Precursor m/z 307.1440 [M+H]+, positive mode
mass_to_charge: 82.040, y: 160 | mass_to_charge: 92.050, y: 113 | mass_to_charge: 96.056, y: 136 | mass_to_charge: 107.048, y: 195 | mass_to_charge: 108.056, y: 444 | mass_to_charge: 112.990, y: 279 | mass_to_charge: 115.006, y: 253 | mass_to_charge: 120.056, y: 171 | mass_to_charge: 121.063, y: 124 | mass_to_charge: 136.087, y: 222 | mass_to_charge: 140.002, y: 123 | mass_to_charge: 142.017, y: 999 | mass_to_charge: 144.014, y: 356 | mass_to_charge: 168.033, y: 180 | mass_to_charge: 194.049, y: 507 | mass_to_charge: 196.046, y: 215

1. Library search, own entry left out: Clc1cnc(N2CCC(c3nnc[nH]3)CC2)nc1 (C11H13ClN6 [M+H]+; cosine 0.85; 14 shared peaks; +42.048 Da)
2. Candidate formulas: C9H16F2N8O2 (+1.0 ppm), C11H22N4O4S (+1.8 ppm), C13H23ClF4O (-2.1 ppm), C14H19ClN6 (+2.5 ppm), C9H21F3N4O2S (+9.8 ppm); 34 CHNOPSFCl formulas within 10 ppm
3. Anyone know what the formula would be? C14H19ClN6
4. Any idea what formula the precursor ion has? C14H20ClN6+
5. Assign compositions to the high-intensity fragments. 194.049 C9H9ClN3+, 142.017 C5H5ClN3+, 115.006 C4H4ClN2+, 112.990 C4H2ClN2+, 108.056 C5H6N3+
6. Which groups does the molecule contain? piperidine, pyrimidine, aryl chloride
7. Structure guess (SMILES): CC(C)n1cnnc1C1CCN(c2ncc(Cl)cn2)CC1
8. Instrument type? Bruker timsTOF Pro 2
9. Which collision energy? 60 eV
10. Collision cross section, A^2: 172.3
